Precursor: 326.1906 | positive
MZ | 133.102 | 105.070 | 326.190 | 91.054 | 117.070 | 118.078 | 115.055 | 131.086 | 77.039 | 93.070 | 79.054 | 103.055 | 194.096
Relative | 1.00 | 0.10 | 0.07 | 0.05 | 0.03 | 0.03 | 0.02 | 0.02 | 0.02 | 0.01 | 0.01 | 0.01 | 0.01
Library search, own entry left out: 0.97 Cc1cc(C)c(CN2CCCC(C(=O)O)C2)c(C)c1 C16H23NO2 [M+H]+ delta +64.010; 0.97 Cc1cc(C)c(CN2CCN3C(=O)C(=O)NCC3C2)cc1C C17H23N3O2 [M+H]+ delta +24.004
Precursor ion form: [M+H]+
Suggest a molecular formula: C16H27N3O2S
Annotation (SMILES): Cc1cc(C)c(CN2CCCC(CNS(N)(=O)=O)C2)c(C)c1
Which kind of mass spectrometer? Bruker timsTOF Pro 2
Which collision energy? 20/40/60 eV combined
CCS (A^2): 176.3
